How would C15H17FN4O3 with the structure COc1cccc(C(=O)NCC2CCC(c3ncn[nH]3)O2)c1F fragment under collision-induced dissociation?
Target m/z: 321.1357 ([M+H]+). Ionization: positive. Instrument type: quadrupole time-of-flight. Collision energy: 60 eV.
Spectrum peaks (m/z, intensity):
dominant (above 30% of base peak): m/z 77.040, 95.030, 110.017, 125.041, 153.036
intermediate (5-30%): m/z 74.016, 75.024, 82.022, 97.046, 98.036, 108.056, 134.072
CCS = 175.2
